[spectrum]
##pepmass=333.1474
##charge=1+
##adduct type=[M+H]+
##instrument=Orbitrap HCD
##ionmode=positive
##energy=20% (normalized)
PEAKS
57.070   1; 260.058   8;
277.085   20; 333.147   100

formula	C17H21ClN4O
groups	amide; benzene ring; pyrrolidine; aryl chloride
name	N-tert-butyl-1-(6-chloroquinoxalin-2-yl)pyrrolidine-3-carboxamide
smiles	CC(C)(C)NC(=O)C1CCN(c2cnc3cc(Cl)ccc3n2)C1
